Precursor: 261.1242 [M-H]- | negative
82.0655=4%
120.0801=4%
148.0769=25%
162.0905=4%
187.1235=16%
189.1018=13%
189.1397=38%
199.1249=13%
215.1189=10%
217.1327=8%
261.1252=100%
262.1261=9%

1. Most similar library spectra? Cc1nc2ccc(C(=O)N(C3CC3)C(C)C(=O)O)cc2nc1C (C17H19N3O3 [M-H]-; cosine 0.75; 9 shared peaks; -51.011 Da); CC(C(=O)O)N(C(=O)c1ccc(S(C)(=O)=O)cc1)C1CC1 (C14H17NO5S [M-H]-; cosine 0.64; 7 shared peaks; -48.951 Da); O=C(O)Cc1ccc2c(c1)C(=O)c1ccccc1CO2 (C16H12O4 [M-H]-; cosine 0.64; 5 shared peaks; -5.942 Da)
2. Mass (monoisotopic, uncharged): 262.1317
3. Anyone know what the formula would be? C14H18N2O3
4. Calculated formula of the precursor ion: C14H17N2O3-
5. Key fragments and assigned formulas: 189.1397 C12H17N2-; 189.1018 C11H13N2O-; 187.1235 C12H15N2-
6. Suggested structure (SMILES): CCc1ccnc(C(=O)N(C2CC2)C(C)C(=O)O)c1
7. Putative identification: 2-[N-cyclopropyl-1-(4-ethylpyridin-2-yl)formamido]propanoic acid
8. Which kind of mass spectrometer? Bruker timsTOF Pro 2
9. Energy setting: 20 eV
10. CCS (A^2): 163.3
